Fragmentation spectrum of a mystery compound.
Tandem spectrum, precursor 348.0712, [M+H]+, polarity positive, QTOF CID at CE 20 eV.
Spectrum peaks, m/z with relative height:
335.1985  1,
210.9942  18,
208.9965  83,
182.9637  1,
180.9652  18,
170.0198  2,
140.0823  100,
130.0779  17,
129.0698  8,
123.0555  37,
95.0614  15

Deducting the [M+H]+ adduct from the precursor gives 348.0712 - 1.0073 = 347.0639 Da.
The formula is C16H18BrN3O (+1.7 ppm, RDBE 9).
Fragment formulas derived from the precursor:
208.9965 C10H10Br+, loss of C6H9N3O
180.9652 C8H6Br+, loss of C8H13N3O
140.0823 C6H10N3O+, loss of C10H9Br
130.0779 C10H10+, loss of C6H9BrN3O
129.0698 C10H9+, loss of C6H10BrN3O
123.0555 C6H7N2O+, loss of C10H12BrN
95.0614 C5H7N2+, loss of C11H12BrNO
What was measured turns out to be Cc1cc(CC(=O)NC2(c3ccc(Br)cc3)CCC2)n[nH]1, i.e. C16H18BrN3O.
